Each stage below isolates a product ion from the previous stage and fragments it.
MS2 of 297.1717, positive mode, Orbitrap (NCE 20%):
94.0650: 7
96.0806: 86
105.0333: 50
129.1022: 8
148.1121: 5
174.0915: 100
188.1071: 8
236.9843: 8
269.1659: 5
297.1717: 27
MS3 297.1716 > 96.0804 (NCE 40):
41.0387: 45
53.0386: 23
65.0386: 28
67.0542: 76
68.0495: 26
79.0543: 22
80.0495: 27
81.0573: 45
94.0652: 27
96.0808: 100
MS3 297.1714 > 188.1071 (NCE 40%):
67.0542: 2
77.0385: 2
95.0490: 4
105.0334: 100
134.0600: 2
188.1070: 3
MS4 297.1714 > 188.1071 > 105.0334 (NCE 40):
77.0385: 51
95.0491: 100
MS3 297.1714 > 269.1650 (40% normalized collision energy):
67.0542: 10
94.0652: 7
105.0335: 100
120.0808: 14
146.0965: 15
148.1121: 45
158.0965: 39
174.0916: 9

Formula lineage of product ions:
C17H21N4O+ -(C11H11N3O)-> C6H10N+
C17H21N4O+ -(C5H7N3)-> C12H14NO+ -(C5H9N)-> C7H5O+
C17H21N4O+ -(N2)-> C17H21N2O+
Question: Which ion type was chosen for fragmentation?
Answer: [M+H]+
Question: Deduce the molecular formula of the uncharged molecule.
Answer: C17H20N4O
Question: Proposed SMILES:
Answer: O=C(c1ccccc1)N1CCC(Cn2cc(C3CC3)nn2)C1
